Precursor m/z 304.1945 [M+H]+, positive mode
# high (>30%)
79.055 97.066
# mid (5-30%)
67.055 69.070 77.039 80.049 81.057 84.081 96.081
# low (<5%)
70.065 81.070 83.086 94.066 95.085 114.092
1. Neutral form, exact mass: 303.1868
2. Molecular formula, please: C15H29NO3S
3. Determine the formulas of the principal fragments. 97.066 C6H9O+, 96.081 C6H10N+, 84.081 C5H10N+, 81.057 C5H7N+, 79.055 C6H7+, 77.039 C6H5+, 69.070 C5H9+, 67.055 C5H7+
4. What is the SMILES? CC1CCC(NCC2(S(C)(=O)=O)CCOCC2)CC1C
5. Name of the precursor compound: N-[(4-methanesulfonyloxan-4-yl)methyl]-3,4-dimethylcyclohexan-1-amine
6. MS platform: Bruker timsTOF Pro 2
7. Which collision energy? 60 eV
8. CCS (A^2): 174.5
